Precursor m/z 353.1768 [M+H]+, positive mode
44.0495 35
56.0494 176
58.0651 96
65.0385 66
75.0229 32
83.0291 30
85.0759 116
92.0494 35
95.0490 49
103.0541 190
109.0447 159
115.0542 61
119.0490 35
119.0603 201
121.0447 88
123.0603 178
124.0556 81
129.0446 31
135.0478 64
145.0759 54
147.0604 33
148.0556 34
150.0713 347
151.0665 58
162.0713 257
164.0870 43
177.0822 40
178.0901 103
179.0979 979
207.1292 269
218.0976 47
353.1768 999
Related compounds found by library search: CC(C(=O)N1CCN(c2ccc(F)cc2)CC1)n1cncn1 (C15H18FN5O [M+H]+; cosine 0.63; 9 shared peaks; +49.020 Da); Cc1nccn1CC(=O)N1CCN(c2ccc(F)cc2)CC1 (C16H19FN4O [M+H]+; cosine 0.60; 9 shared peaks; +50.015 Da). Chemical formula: C20H21FN4O. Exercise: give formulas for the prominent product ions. 207.1292 C12H16FN2+; 179.0979 C10H12FN2+; 162.0713 C10H9FN+; 150.0713 C9H9FN+; 123.0603 C8H8F+; 119.0603 C7H7N2+; 103.0541 C8H7+; 56.0494 C3H6N+. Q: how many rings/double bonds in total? 12. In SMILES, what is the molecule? CC(C(=O)N1CCNC(c2cccc(F)c2)C1)n1cnc2ccccc21. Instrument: Orbitrap ID-X, MSn scans merged into one pseudo-MS2. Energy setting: merged NCE 20/40/45/60.
